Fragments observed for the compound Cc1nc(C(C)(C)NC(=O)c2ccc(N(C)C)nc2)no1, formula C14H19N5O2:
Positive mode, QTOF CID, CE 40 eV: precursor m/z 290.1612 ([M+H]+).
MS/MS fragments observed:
**<5%** 135.056 [C7H7N2O+] 123.056 [C6H7N2O+] 134.084 [C8H10N2+] 164.083 [C8H10N3O+]
**5-30%** 206.129 [C11H16N3O+] 166.098 [C8H12N3O+] 121.076 [C7H9N2+] 191.105 94.066 165.102 [C9H13N2O+] 161.071 [C9H9N2O+]
**>30%** 149.071 [C8H9N2O+]
